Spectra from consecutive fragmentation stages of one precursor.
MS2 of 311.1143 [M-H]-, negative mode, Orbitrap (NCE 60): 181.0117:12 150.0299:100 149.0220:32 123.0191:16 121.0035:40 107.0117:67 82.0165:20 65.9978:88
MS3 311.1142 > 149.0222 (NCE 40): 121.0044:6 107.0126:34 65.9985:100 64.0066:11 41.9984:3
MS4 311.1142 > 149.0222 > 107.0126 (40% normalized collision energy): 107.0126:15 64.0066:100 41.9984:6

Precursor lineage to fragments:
C16H15N4O3- -(C10H12NO)-> C6H3N3O2- -(C2H2O)-> C4HN3O-
Proposed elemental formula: C16H16N4O3
Structure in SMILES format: Cc1cccc(C)c1NC(=O)Cn1cnc2onc(C)c2c1=O
Best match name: N-(2,6-DIMETHYLPHENYL)-2-{3-METHYL-4-OXO-4H,5H-[1,2]OXAZOLO[5,4-D]PYRIMIDIN-5-YL}ACETAMIDE
